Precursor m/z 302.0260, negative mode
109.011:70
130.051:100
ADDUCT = [M-H]-
CANDIDATE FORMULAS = C12H14ClNO4S (+0.2 ppm), C8H4F3N7O3 (+1.7 ppm), C11H6FN7OS (-1.9 ppm), C9H13F3NO3PS (+8.9 ppm); 60 CHNOPSFCl formulas within 10 ppm
FORMULA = C12H14ClNO4S
SMILES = O=C(O)C1CN(C(=O)CCc2ccc(Cl)s2)CCO1
INSTRUMENT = Bruker timsTOF Pro 2
COLLISION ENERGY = 40 eV
CCS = 177.2
